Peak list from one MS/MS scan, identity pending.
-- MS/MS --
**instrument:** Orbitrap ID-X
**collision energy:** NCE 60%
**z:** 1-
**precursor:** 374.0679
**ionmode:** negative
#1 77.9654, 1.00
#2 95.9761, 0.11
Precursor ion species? [M+Cl]-. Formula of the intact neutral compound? C12H21NO8S. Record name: topiramate. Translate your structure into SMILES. CC1(C)OC2COC3(COS(N)(=O)=O)OC(C)(C)OC3C2O1.
